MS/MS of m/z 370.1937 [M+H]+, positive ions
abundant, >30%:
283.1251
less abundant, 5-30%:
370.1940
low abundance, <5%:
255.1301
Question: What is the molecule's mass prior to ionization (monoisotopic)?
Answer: 369.1853
Question: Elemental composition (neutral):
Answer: C21H24FN3O2
Question: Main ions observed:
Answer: 283.1251 C17H16FN2O+
Question: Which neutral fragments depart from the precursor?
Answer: C4H9NO (morpholine) to 283.1251
Question: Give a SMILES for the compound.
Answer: C1COCCN1Cc1ccccc1NC1CCN(c2ccccc2F)C1=O
Question: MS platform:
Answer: Bruker timsTOF Pro 2
Question: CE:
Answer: 20 eV
